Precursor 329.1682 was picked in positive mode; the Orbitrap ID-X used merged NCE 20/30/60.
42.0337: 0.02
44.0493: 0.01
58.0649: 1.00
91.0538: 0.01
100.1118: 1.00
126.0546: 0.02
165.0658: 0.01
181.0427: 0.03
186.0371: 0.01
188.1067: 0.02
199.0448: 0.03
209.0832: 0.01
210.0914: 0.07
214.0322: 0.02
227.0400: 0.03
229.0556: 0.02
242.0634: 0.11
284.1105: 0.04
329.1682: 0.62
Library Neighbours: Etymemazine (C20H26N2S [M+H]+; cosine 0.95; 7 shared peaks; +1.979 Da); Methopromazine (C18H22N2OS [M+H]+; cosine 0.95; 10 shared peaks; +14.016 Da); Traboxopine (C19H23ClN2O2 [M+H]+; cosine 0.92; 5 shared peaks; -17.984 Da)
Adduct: [M+H]+
Neutral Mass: 328.1609
Formula: C19H24N2OS
Precursor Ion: C19H25N2OS+
Fragments: 284.1105 C17H18NOS+; 242.0634 C14H12NOS+; 210.0914 C14H12NO+; 100.1118 C6H14N+; 58.0649 C3H8N+
Class: Phenothiazines
Groups: methoxy; tertiary amine; aniline nitrogen; benzene ring
Smiles: c12cc(OC)ccc1Sc1ccccc1N2CC(C)CN(C)C
Name: Levomepromazine
